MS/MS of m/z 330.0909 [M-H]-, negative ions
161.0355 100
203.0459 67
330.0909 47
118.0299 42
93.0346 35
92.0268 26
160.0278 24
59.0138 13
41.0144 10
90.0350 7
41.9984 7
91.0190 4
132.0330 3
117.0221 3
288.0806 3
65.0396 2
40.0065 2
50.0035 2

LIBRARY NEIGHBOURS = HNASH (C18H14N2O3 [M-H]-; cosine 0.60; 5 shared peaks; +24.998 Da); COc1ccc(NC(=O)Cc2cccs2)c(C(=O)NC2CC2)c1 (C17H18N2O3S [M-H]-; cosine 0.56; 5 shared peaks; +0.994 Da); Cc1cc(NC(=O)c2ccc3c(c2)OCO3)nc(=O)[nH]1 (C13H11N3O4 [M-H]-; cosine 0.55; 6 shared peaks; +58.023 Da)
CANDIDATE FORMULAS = C15H19ClFNO4 (-1.5 ppm), C16H17N3O3S (-2.7 ppm), C9H17N9OS2 (-4.7 ppm); 34 CHNOPSFCl formulas within 5 ppm
FORMULA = C16H17N3O3S
SMILES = C1CCCC1c1nnc(NC(=O)c2cccc(OC(C)=O)c2)s1
INSTRUMENT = Orbitrap ID-X, MSn scans merged into one pseudo-MS2
COLLISION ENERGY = merged NCE 20/40/45/60
